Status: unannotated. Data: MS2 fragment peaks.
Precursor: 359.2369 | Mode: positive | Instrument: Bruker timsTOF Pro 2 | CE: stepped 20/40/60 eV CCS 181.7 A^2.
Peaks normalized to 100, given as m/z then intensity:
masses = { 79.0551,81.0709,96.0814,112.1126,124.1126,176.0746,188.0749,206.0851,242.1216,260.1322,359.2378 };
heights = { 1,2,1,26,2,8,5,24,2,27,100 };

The [M+H]+ assignment implies a neutral mass of 359.2369 - 1.0073 = 358.2296 Da.
27 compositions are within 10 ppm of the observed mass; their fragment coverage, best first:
C18H34N2O3S +1.7 ppm, 97%
C19H27FN6 +4.2 ppm, 87%
C16H28F2N6O +1.0 ppm, 43%
C11H31FN8O2S +6.0 ppm, 37%
C10H30N8O6 +2.2 ppm, 34%
C18H34N2O3S is favoured by the fragmentation data (+1.7 ppm; RDBE 3).
Fragment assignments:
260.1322 C12H22NO3S+, loss of C6H13N
206.0851 C8H16NO3S+, loss of C10H19N
188.0749 C8H14NO2S+, loss of C10H21NO
176.0746 C7H14NO2S+, loss of C11H21NO
112.1126 C7H14N+, loss of C11H21NO3S
Assigned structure C1CS(=O)(=O)CCC1(O)CN1CCCC(CN2CCCCCC2)C1; molecular formula C18H34N2O3S.
